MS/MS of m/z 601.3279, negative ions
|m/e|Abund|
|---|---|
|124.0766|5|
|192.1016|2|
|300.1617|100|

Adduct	[2M-H]-
Neutral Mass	301.1678
Formula	C18H23NO3
Fragments	300.1617 C18H22NO3-, 124.0766 C7H10NO-
Smiles	c1ccc(C)cc1CC(CNC(=O)C1CC=CCC1)C(=O)O
Instrument	Bruker timsTOF Pro 2
Collision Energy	20/40/60 eV combined
Ccs	250.0
